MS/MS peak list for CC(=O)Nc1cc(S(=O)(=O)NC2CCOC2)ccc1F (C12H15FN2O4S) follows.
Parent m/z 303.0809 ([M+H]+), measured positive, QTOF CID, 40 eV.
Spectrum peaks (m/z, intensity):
Product m/z	norm. int.	Annotation
70.065	2	C4H8N+
83.029	5
90.035	12
110.041	100	C6H5FN+
111.025	4
124.056	3	C7H7FN+
152.051	40	C8H7FNO+
158.007	11	C6H5FNOS+
